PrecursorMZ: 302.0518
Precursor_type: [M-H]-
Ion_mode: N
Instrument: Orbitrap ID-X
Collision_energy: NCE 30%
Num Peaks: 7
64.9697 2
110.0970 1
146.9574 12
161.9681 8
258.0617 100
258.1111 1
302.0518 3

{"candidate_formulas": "C11H13NO9 (+0.1 ppm), C8H13F3N3O4P (-1.7 ppm), C12H17NO4S2 (-2.7 ppm), C12H14FNO5S (+4.6 ppm); 25 CHNOPSFCl formulas within 5 ppm", "formula": "C12H17NO4S2", "precursor_ion": "C12H16NO4S2-", "fragments": "258.0617 C11H16NO2S2-, 161.9681 C4H4NO2S2-, 146.9574 C4H3O2S2-", "neutral_losses": "CO2 (carbon dioxide) to 258.0617", "smiles": "CC(C)C1(C(=O)O)CCN(S(=O)(=O)c2cccs2)C1"}
